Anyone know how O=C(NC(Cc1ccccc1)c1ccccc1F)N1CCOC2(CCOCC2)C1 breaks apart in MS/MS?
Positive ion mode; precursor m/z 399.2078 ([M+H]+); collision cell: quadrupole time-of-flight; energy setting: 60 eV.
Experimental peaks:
97.065 (28, C6H9O+), 101.039 (29), 103.055 (52), 121.046 (73, C8H6F+), 158.118 (12, C8H16NO2+), 177.071 (14), 178.078 (90), 179.086 (100), 183.061 (51), 184.069 (82), 197.077 (21, C14H10F+), 199.092 (25, C14H12F+)
